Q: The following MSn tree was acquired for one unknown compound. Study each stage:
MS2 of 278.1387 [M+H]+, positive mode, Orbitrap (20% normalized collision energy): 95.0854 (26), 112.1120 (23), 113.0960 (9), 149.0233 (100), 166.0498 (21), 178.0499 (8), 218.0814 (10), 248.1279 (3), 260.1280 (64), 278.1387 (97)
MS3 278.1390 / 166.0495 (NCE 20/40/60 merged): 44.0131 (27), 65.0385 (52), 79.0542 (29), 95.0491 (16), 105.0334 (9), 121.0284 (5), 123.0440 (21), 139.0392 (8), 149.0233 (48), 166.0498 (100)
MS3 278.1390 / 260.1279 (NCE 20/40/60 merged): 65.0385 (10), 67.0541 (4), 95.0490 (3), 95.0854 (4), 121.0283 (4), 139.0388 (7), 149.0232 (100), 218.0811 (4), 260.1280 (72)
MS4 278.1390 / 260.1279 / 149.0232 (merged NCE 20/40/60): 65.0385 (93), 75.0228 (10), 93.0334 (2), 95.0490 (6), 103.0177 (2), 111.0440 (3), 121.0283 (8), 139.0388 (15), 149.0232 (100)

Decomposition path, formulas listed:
C15H20NO4+, minus C7H12O gives C8H8NO3+
C15H20NO4+, minus H2O gives C15H18NO3+, minus C7H13N gives C8H5O3+
Formula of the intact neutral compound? C15H19NO4. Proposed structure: O=C(O)c1ccc(C(=O)N2CCCC2CCCO)cc1.
